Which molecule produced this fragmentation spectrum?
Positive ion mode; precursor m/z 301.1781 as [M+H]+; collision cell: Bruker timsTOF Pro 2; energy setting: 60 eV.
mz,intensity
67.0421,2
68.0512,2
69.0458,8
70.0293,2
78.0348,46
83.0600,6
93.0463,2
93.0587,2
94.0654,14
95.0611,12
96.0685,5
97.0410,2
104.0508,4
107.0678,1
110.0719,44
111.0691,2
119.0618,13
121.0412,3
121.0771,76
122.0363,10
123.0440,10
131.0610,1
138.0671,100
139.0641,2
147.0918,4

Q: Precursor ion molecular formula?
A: C15H21N6O+
Q: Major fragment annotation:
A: 138.0671 C6H8N3O+; 121.0771 C7H9N2+; 119.0618 C7H7N2+; 110.0719 C5H8N3+; 78.0348 C5H4N+
Q: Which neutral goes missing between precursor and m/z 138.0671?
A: C9H13N3
Q: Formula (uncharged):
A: C15H20N6O
Q: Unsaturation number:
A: 9
Q: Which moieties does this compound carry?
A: aniline nitrogen; urea; pyridine; piperazine; pyrazole
Q: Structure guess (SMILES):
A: Cc1cc(NC(=O)N2CCN(c3ccccn3)CC2)nn1C
